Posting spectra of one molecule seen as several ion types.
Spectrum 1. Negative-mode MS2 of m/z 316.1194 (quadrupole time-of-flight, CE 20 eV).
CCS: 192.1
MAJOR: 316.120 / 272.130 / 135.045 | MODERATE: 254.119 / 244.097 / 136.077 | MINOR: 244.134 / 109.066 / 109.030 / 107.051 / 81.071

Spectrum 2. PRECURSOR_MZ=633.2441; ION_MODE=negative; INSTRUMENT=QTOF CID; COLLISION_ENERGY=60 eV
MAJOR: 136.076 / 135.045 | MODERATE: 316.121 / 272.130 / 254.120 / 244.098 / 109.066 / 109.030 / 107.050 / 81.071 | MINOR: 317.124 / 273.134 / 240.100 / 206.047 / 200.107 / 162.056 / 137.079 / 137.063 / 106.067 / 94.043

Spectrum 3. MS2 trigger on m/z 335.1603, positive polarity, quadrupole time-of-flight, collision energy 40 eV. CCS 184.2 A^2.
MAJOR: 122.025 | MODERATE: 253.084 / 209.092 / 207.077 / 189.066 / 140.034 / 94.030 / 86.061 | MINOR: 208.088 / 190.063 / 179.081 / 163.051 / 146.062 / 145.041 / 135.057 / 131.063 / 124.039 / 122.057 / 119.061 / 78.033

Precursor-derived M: 317.1267 from 316.1194 as [M-H]-, 317.1257 from 633.2441 as [2M-H]-, 317.1265 from 335.1603 as [M+NH4]+.
FORMULA	C17H19NO5
FRAGMENTS	from the [2M-H]- precursor, 316.121 C17H18NO5-, 272.130 C16H18NO3-, 254.120 C16H16NO2-, 136.076 C8H10NO-, 135.045 C8H7O2-
SMILES	O(C)Cc1cc(NC(=O)c2cc(C)c(CC)o2)cc(C(=O)O)c1
